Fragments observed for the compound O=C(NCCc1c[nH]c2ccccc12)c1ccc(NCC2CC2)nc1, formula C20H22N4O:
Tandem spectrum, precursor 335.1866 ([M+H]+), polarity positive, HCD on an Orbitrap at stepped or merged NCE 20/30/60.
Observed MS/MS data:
mass: 55.0541 | int: 0.27
mass: 66.0336 | int: 0.06
mass: 121.0395 | int: 0.73
mass: 133.0395 | int: 0.09
mass: 143.0729 | int: 0.05
mass: 144.0808 | int: 0.20
mass: 148.0995 | int: 0.05
mass: 150.0662 | int: 0.04
mass: 175.0866 | int: 1.00
mass: 204.1133 | int: 0.08
mass: 281.1399 | int: 0.05
mass: 335.1866 | int: 0.46
